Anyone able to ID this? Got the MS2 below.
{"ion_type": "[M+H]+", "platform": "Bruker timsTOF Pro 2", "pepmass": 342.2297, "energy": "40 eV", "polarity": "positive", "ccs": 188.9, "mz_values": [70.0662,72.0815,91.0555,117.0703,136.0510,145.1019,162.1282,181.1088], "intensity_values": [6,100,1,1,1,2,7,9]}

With [M+H]+ as the ion type, we get M = 342.2297 - 1.0073 = 341.2224.
Accurate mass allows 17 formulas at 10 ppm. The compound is C19H27N5O (+2.5 ppm, 9 rings plus double bonds).
The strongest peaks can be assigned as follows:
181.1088 C8H13N4O+, loss of C11H15N
162.1282 C11H16N+, loss of C8H12N4O
72.0815 C4H10N+, loss of C15H18N4O
70.0662 C4H8N+, loss of C15H20N4O; pyrrolinium (proline/pyrrolidine immonium)
Substructure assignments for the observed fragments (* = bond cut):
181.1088 *C(=O)Nc1ccn(CCN(C)C)n1
162.1282 *N1CCC(Cc2ccccc2)C1
72.0815 *CCN(C)C
70.0662 *CCN(C)C
Identity: 3-benzyl-N-{1-[2-(dimethylamino)ethyl]-1H-pyrazol-3-yl}pyrrolidine-1-carboxamide, C19H27N5O, structure CN(C)CCn1ccc(NC(=O)N2CCC(Cc3ccccc3)C2)n1.
